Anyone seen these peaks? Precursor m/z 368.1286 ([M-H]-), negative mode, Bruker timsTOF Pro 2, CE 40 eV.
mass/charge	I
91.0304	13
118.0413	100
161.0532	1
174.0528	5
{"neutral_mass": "369.1356", "precursor_ion": "C19H19ClN5O-", "fragments": "118.0413 C6H4N3-", "formula": "C19H20ClN5O", "rdbe": "12", "groups": "amide; tertiary amine; benzene ring; pyridine; pyrrolidine; aryl chloride", "name": "N-[2-(3-chlorophenyl)-2-(pyrrolidin-1-yl)ethyl]-[1,2,4]triazolo[4,3-a]pyridine-6-carboxamide", "smiles": "O=C(NCC(c1cccc(Cl)c1)N1CCCC1)c1ccc2nncn2c1"}
